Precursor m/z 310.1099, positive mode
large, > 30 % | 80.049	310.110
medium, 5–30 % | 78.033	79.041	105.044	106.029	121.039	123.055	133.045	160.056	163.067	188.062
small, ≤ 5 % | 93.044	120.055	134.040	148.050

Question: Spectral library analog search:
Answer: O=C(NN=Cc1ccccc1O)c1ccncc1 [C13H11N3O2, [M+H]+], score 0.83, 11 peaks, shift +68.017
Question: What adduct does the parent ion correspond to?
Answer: [M+H]+
Question: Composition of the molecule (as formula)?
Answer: C16H12FN5O
Question: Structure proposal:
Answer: O=C(NN=Cc1cn[nH]c1-c1ccc(F)cc1)c1ccncc1
Question: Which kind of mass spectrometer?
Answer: Orbitrap ID-X
Question: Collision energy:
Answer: NCE 20/45/60 merged
